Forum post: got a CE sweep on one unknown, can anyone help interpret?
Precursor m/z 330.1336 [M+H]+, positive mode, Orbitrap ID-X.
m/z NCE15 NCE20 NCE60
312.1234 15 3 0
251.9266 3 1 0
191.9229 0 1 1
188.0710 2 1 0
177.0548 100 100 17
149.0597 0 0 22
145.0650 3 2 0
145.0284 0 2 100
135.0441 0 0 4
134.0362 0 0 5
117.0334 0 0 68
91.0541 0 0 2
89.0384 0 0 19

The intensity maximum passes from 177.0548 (C10H9O3+) at low energy to 145.0284 (C9H5O2+) at high energy.
FRAGMENTS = 312.1234 C18H18NO4+; 177.0548 C10H9O3+; 149.0597 C9H9O2+; 145.0284 C9H5O2+; 117.0334 C8H5O+; 89.0384 C7H5+
FORMULA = C18H19NO5
SMILES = COc1cc(C=CC(=O)NCC(O)c2ccc(O)cc2)ccc1O
NAME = N-Feruloyloctopamine
